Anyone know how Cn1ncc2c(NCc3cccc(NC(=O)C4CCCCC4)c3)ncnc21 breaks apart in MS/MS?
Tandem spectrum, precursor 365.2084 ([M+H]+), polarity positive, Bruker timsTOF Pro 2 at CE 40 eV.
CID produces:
mass/charge	I
216.139	1.00
188.144	0.25
106.066	0.21
108.082	0.19
190.099	0.17
91.055	0.16
134.061	0.14
81.071	0.13
105.071	0.13
129.071	0.13
109.066	0.12
173.133	0.11
171.118	0.10
131.086	0.07
365.210	0.06
150.078	0.04
